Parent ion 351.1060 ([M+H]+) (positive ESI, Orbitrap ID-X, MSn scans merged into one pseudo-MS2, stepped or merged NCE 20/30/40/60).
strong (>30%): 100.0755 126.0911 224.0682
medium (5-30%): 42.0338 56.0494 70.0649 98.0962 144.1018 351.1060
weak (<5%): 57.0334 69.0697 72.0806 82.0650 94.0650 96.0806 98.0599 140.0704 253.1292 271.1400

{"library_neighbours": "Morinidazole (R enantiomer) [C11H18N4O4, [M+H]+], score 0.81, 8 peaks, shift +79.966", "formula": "C11H19N4O7P", "fragments": "224.0682 C7H15NO5P+; 126.0911 C7H12NO+; 100.0755 C5H10NO+", "smiles": "O=P(O)(O)OC(CN1CCOCC1)Cn1c([N+](=O)[O-])cnc1C", "name": "Dextrorotation nimorazole phosphate ester"}
